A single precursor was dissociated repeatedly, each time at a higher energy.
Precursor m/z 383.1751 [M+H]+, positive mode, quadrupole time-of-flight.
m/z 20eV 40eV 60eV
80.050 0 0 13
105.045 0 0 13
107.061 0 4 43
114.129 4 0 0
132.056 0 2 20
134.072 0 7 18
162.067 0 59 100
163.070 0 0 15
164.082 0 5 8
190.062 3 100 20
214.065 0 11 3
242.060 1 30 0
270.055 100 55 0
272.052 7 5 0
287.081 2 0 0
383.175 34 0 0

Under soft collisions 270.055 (C10H12N3O4S+) leads; under hard collisions 162.067 (C8H8N3O+) leads.
Fragments	270.055 C10H12N3O4S+; 190.062 C9H8N3O2+; 162.067 C8H8N3O+; 134.072 C7H8N3+; 132.056 C7H6N3+; 107.061 C6H7N2+; 105.045 C6H5N2+; 80.050 C5H6N+
Formula	C17H26N4O4S
Smiles	CC1CCC(NC(=O)Cn2cnc3c(c2=O)CCN(S(C)(=O)=O)C3)CC1
